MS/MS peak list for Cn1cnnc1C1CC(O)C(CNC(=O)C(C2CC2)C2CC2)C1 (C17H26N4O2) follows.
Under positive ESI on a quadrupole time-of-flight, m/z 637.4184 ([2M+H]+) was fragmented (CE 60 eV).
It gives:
strong (>30%): 223.119 [C10H15N4O2+] 179.131 [C9H15N4+] 205.108 [C10H13N4O+] 197.138 [C9H17N4O+] 162.102 [C9H12N3+]
medium (5-30%): 291.217 [C16H27N4O+] 79.055 [C6H7+] 84.055 [C3H6N3+] 180.116 301.203 [C17H25N4O+] 95.086 [C7H11+]
CCS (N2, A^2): 253.1
